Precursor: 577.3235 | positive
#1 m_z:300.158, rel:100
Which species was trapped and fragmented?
[2M+Na]+
Candidate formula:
C16H23NO3
Instrument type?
Bruker timsTOF Pro 2
Collision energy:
20 eV
CCS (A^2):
261.4
